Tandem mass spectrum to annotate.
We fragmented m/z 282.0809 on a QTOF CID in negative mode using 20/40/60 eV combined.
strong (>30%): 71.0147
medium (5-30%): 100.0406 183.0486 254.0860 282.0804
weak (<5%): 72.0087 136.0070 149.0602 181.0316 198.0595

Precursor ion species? [M-H]-
Molecule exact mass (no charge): 283.0878
Note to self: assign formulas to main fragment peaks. 254.0860 C12H16NO3S-, 100.0406 C4H6NO2-, 71.0147 C3H3O2-
State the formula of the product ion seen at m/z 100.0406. C4H6NO2-
Deduce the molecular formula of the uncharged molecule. C13H17NO4S
Hydrogen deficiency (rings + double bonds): 6
functional_groups: carboxylic acid; sulfonamide; benzene ring
2D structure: Cc1cccc(C)c1CS(=O)(=O)N1CCC1C(=O)O
Can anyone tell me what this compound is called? 1-[(2,6-dimethylphenyl)methanesulfonyl]azetidine-2-carboxylic acid
